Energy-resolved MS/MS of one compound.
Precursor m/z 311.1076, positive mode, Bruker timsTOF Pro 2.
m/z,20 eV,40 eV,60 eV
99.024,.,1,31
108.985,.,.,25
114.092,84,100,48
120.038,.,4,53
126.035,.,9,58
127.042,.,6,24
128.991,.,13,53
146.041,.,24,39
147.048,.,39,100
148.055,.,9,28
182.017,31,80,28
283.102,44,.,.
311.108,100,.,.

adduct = [M+H]+
fragments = 128.991 C6H3ClF+, 114.092 C6H12NO+
formula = C14H16ClFN4O
smiles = N1(Cc2cn(-c3cc(F)cc(Cl)c3)nn2)CCCC1CO
